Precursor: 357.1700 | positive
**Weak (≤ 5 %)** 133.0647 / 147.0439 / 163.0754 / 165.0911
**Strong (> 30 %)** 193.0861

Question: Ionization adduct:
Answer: [M+H-H2O]+
Question: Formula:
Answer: C21H26O6
Question: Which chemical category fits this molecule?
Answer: Lignans, neolignans and related compounds
Question: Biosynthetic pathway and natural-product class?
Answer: Shikimates and Phenylpropanoids / Lignans
Question: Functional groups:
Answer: phenol, alcohol, methoxy, benzene ring
Question: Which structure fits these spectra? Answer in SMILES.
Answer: C=CCc1cc(OC)c(OC(C)C(O)c2ccc(O)c(OC)c2)c(OC)c1
Question: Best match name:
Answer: Myrislignan
Question: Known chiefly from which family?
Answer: Myristicaceae
Question: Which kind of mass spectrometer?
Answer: Orbitrap ID-X
Question: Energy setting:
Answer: 20% (normalized)
